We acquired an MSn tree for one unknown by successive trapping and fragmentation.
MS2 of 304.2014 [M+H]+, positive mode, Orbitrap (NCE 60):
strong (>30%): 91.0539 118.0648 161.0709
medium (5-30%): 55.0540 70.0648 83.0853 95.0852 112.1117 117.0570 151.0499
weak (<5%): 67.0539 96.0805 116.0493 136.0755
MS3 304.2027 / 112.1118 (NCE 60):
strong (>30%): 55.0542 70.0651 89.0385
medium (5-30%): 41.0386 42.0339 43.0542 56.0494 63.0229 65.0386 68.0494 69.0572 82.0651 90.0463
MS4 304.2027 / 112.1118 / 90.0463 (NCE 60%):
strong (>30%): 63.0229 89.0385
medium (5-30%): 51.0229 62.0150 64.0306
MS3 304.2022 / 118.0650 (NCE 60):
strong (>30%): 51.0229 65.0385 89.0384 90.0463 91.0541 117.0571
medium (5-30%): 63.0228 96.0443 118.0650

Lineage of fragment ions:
C17H26N3O2+, minus C10H12N2O2 gives C7H14N+, minus H8N gives C7H6+
C17H26N3O2+, minus C9H18N2O2 gives C8H8N+
Give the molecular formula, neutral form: C17H25N3O2
Proposed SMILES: COC1CCN(C(=O)Nc2cccc(C3CC3)n2)CC1(C)C
